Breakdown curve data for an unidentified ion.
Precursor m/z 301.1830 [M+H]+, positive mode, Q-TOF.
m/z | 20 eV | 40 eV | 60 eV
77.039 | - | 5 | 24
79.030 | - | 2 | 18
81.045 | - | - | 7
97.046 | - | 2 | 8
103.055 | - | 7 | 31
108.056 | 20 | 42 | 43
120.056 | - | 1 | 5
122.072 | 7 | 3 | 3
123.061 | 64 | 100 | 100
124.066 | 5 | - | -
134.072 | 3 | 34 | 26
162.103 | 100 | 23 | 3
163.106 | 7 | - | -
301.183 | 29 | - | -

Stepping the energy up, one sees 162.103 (C9H12N3+) lose its lead to 123.061 (C8H8F+).
1. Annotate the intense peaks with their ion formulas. 162.103 C9H12N3+, 134.072 C7H8N3+, 123.061 C8H8F+, 108.056 C5H6N3+, 103.055 C8H7+, 79.030 C4H3N2+, 77.039 C6H5+
2. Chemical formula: C17H21FN4
3. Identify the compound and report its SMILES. Cc1cc(CNC2CCN(c3ncccn3)CC2)ccc1F
4. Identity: N-[(4-fluoro-3-methylphenyl)methyl]-1-(pyrimidin-2-yl)piperidin-4-amine
